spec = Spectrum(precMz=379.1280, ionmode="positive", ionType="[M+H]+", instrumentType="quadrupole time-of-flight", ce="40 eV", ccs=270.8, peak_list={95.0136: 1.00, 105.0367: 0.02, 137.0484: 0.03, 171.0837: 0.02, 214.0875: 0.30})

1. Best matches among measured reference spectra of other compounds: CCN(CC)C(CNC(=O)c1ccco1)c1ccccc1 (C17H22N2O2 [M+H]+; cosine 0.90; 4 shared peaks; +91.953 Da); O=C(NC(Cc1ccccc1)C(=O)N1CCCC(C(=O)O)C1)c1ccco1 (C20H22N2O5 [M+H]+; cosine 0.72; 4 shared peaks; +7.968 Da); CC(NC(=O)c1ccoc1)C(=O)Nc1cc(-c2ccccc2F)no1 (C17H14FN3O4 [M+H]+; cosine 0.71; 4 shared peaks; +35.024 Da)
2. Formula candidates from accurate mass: C11H24FN2O9P (+1.0 ppm), C21H18N2O5 (-2.2 ppm), C19H17F3N2O3 (+4.2 ppm), C17H28ClO3PS (+5.8 ppm), C19H20ClF5 (+8.9 ppm); 139 CHNOPSFCl formulas within 10 ppm
3. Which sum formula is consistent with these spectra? C21H18N2O5
4. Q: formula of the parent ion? C21H19N2O5+
5. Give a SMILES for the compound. O=C(NC(Cc1ccccc1)C(=O)Nc1ccc2c(c1)OCO2)c1ccco1
